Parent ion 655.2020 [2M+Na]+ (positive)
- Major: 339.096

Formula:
C16H16N2O5
MS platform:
Bruker timsTOF Pro 2
CE:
20 eV
Collision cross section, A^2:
240.6
